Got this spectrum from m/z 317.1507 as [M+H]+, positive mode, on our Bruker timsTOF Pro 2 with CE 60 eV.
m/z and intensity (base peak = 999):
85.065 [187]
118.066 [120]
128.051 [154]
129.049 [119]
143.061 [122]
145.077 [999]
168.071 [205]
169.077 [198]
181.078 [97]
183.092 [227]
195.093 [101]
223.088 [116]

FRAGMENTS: 223.088 C14H11N2O+, 183.092 C12H11N2+, 169.077 C11H9N2+, 168.071 C11H8N2+, 145.077 C9H9N2+, 143.061 C9H7N2+, 128.051 C9H6N+, 85.065 C5H9O+
FORMULA: C17H20N2O4
RDBE: 9
GROUPS: ester; amide; methoxy; benzene ring; indole
SMILES: COC(=O)c1c(NC(=O)C2CCCCO2)c2ccccc2n1C
